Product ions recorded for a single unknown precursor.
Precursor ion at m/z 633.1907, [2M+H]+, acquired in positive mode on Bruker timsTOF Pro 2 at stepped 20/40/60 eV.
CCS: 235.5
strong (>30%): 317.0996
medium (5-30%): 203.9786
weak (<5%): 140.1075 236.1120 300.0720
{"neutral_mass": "316.0915", "precursor_ion": "C26H41N4O6S4+", "fragments": "203.9786 C6H6NO3S2+", "formula": "C13H20N2O3S2", "rdbe": "5", "groups": "amide; sulfonamide; thiophene; long alkyl chain", "name": "5-(azocane-1-carbonyl)-4-methylthiophene-2-sulfonamide", "smiles": "Cc1cc(S(N)(=O)=O)sc1C(=O)N1CCCCCCC1"}
